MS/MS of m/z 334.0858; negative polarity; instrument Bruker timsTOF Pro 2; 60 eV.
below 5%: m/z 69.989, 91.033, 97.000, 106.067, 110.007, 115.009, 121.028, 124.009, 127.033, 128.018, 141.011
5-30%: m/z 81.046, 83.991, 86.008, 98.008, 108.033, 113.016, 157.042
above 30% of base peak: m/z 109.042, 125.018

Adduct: [M-H]-
Formula: C15H17N3O4S
Groups: carboxylic acid; methoxy; urea; benzene ring; thiazole
Smiles: COCc1nc(CNC(=O)NCc2ccc(C(=O)O)cc2)cs1
